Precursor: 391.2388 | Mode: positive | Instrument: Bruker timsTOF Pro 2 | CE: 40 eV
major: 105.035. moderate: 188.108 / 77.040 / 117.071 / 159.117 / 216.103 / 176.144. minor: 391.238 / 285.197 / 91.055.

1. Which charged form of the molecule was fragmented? [M+H]+
2. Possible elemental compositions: C18H30N8S (+0.3 ppm), C25H30N2O2 (+2.0 ppm), C20H31ClN6 (+4.2 ppm), C20H30F4N2O (+5.4 ppm), C21H36ClFO3 (-5.6 ppm); 47 CHNOPSFCl formulas within 10 ppm
3. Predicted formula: C25H30N2O2
4. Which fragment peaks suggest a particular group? 105.035 = benzoyl, 77.040 = phenyl
5. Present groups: amide; benzene ring; piperidine; pyrrolidine
6. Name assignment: 1-benzoyl-4-(2,2-dimethyl-4-phenylpyrrolidine-1-carbonyl)piperidine
7. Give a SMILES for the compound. CC1(C)CC(c2ccccc2)CN1C(=O)C1CCN(C(=O)c2ccccc2)CC1
